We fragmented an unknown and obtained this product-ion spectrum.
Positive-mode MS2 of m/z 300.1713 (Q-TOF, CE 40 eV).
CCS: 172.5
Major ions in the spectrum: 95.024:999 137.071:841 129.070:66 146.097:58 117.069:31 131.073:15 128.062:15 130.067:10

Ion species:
[M+H]+
Q: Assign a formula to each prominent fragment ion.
146.097 C10H12N+, 137.071 C7H9N2O+, 129.070 C10H9+, 117.069 C9H9+, 95.024 C4H3N2O+
Chemical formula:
C17H21N3O2
Write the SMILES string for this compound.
CCCn1cc(C(=O)N2CCc3ccccc3C2CO)cn1
